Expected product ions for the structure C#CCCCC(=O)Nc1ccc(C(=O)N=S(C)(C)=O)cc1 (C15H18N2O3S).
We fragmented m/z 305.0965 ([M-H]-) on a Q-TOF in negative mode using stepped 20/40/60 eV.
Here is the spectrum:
305.0969	100 C15H17N2O3S-
160.0401	55 C9H6NO2-
237.0328	30 C10H9N2O3S-
133.0400	26
211.0529	15
237.0367	12
275.0525	8
117.0463	6
